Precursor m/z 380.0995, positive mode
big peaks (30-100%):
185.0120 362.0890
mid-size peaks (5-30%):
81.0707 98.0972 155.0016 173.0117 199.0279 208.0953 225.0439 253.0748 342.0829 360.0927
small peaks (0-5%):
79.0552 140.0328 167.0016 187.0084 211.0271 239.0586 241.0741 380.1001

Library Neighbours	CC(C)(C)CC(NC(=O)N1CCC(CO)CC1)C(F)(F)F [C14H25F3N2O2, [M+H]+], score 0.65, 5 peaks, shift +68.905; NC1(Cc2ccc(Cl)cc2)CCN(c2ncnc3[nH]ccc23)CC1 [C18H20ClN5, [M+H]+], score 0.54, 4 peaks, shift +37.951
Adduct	[M+H]+
Candidate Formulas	C11H27ClN3O3PS2 (+0.6 ppm), C15H14FN5O6 (-1.6 ppm), C15H17ClF3N3O3 (+3.1 ppm), C10H20ClF2N5O4S (+7.8 ppm), C13H11F2N9O3 (-8.1 ppm); 137 CHNOPSFCl formulas within 10 ppm
Formula	C15H17ClF3N3O3
Precursor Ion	C15H18ClF3N3O3+
Fragments	362.0890 C15H16ClF3N3O2+, 360.0927 C15H17ClF2N3O3+, 241.0741 C11H14ClN2O2+, 208.0953 C9H13F3NO+, 173.0117 C6H6ClN2O2+, 98.0972 C6H12N+, 81.0707 C6H9+
Name	5-chloro-6-{3-[(3,3,3-trifluoropropanamido)methyl]piperidin-1-yl}pyridine-3-carboxylic acid
Smiles	O=C(CC(F)(F)F)NCC1CCCN(c2ncc(C(=O)O)cc2Cl)C1
Instrument	Bruker timsTOF Pro 2
Collision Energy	40 eV
Ccs	179.5
